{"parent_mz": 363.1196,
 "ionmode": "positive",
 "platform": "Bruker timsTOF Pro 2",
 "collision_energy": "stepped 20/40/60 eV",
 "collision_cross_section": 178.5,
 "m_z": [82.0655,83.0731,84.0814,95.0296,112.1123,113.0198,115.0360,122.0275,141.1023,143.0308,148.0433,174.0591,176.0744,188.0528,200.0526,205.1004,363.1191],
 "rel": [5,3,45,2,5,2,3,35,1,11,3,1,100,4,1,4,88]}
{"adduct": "[M+H]+", "formula": "C15H20F2N2O4S", "smiles": "CCS(=O)(=O)N1CCC(NC(=O)COc2ccc(F)cc2F)CC1"}
